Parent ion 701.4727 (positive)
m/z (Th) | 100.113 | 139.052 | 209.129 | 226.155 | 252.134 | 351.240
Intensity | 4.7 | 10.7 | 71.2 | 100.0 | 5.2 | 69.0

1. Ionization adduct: [2M+H]+
2. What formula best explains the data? C18H30N4O3
3. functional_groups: amide; urea
4. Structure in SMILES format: CCC(CC)c1cc(C(=O)NCCNC(=O)NC2CCCCC2)on1
5. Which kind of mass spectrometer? Bruker timsTOF Pro 2
6. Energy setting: 20/40/60 eV combined
7. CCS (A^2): 270.6
